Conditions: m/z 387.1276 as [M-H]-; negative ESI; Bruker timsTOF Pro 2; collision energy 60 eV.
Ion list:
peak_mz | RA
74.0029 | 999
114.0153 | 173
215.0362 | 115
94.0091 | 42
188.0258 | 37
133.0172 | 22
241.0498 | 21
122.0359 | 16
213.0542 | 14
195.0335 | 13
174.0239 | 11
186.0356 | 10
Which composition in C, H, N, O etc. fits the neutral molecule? C19H18F2N4O3. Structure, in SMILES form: COc1ccc(Cn2ncc(C)c2NC(=O)c2ncc(F)cc2F)cc1OC.
